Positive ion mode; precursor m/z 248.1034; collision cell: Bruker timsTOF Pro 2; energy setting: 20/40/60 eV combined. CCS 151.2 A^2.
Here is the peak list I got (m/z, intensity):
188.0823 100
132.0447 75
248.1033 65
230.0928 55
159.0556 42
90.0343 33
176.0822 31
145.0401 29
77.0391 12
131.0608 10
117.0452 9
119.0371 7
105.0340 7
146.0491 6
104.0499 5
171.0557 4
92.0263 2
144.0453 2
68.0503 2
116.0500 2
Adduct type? [M+H]+
What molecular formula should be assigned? C12H13N3O3
So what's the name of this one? 3-[methyl(4-oxo-3,4-dihydroquinazolin-2-yl)amino]propanoic acid
Propose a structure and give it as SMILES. CN(CCC(=O)O)c1nc2ccccc2c(=O)[nH]1
